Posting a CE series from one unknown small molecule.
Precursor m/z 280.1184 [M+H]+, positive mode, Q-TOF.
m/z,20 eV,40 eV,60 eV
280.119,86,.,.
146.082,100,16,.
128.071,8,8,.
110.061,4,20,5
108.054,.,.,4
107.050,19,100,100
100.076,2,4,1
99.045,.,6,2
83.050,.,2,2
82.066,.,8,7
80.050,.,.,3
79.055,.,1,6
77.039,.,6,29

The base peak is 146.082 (C6H12NO3+) when the collision energy is low and 107.050 (C7H7O+) when it is high.
Neutral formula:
C14H17NO5
Putative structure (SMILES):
O=C(Cc1ccc(O)cc1)N1CCC(O)(C(=O)O)CC1
